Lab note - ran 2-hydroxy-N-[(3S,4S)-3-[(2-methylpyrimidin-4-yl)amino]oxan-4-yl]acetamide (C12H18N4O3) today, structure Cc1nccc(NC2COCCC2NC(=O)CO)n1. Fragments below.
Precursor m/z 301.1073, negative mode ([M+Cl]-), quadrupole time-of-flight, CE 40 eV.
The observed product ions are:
96.0451 11 C5H6NO-
107.0608 7 C6H7N2-
108.0562 100 C5H6N3-
126.0548 9 C6H8NO2-
134.0721 22 C7H8N3-
150.0671 6 C7H8N3O-
160.0886 4 C9H10N3-
177.1128 3 C9H13N4-
207.1250 92 C10H15N4O-
219.1251 4 C11H15N4O-
265.1286 7 C12H17N4O3-
